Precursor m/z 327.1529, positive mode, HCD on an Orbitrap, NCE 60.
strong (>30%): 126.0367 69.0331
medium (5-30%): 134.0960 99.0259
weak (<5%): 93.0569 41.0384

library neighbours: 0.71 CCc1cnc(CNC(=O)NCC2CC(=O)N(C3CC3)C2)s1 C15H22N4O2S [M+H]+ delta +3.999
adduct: [M+H]+
neutral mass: 326.1453
formula: C19H22N2OS
rdbe: 10
groups: amide, tertiary amine, benzene ring, thiophene
smiles: O=C(NCC(c1ccsc1)N1CCc2ccccc2C1)C1CC1
